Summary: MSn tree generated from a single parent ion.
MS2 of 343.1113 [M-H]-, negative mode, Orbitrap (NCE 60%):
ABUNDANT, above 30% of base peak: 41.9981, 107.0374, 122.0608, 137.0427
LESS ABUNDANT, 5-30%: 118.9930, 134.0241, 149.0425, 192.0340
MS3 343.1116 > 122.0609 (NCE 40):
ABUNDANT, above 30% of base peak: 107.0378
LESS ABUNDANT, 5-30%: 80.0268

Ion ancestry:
C18H19N2O3S- -(C11H11NO2S)-> C7H8NO-
formula: C18H20N2O3S
smiles: N(C(=O)CNC(=O)c1cc2c(s1)CCCC2)c1cccc(OC)c1
